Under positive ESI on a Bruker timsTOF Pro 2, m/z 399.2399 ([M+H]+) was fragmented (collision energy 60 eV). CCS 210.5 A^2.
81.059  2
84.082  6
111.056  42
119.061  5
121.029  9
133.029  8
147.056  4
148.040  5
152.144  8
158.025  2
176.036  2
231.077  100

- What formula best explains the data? C22H30N4O3
- Top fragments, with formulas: 231.077 C12H11N2O3+, 152.144 C10H18N+, 133.029 C8H5O2+, 121.029 C7H5O2+, 111.056 C5H7N2O+
- SMILES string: CCc1nc(COc2ccc(C(=O)NC3CCN(C4CCCC4)CC3)cc2)no1
